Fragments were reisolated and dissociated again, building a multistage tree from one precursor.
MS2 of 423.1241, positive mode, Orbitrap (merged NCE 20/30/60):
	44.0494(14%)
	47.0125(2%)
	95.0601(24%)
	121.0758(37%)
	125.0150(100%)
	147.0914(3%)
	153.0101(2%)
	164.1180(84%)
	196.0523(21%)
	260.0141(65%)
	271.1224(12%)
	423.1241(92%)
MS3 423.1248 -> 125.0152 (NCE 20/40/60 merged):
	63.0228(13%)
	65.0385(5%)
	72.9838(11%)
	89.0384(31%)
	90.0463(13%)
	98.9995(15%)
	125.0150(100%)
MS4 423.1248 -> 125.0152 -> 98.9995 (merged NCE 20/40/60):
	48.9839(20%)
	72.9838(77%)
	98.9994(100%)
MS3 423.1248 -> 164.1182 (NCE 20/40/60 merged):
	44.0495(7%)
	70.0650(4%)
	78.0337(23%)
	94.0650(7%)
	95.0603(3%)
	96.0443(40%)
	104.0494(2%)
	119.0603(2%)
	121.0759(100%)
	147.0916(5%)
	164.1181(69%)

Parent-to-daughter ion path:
C19H24ClN4O3S+ -(C12H18N4O3S)-> C7H6Cl+ -(C2H2)-> C5H4Cl+
C19H24ClN4O3S+ -(C10H10ClNO3S)-> C9H14N3+
1. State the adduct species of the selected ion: [M+H]+
2. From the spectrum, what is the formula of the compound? C19H23ClN4O3S
3. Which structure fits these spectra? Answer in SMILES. O=C(Cc1ccccc1Cl)NCCS(=O)(=O)N1CCN(c2ccccn2)CC1
